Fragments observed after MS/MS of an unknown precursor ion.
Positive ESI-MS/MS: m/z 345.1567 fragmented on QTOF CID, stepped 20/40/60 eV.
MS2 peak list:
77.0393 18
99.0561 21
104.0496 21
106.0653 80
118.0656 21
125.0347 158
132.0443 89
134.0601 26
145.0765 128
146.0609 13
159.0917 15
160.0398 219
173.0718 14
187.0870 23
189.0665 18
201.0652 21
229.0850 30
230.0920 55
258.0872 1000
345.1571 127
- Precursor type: [M+H]+
- Molecular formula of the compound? C17H20N4O4
- Can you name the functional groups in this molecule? amide; benzene ring; morpholine; imidazole
- Compound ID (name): 3-methyl-N-[4-methyl-3-(morpholine-4-carbonyl)phenyl]-2-oxo-2,3-dihydro-1H-imidazole-4-carboxamide
- Structure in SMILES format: C1COCCN1C(=O)c1cc(NC(=O)c2c[nH]c(=O)n2C)ccc1C
